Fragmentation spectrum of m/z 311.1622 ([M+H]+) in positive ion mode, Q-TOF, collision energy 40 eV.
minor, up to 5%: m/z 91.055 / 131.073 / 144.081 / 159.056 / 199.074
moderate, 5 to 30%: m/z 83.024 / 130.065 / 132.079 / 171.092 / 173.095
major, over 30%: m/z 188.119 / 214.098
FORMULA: C16H18N6O
SMILES: Cc1ccccc1-c1cc(NC(=O)Nc2cnn(C)c2)n(C)n1
NAME: 1-(1-methyl-1H-pyrazol-4-yl)-3-[1-methyl-3-(2-methylphenyl)-1H-pyrazol-5-yl]urea
